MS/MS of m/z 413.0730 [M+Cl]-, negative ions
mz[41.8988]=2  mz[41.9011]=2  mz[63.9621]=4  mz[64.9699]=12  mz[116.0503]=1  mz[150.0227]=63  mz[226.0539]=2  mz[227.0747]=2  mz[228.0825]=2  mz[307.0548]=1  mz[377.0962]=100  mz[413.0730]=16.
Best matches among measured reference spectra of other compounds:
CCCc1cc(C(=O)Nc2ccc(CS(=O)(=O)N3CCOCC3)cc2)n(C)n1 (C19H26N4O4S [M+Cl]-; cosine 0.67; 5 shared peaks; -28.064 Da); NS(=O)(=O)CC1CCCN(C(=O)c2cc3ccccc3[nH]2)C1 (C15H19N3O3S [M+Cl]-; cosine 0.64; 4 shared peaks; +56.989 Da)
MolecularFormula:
C18H19FN2O4S
Which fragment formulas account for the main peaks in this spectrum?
377.0962 C18H18FN2O4S-; 150.0227 C4H8NO3S-; 64.9699 HO2S-
Best-matching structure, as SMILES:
Cc1cc(NC(=O)c2cccc(S(=O)(=O)NC3CCOC3)c2)ccc1F
Which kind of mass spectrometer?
Orbitrap ID-X
CE:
stepped or merged NCE 15/20/60
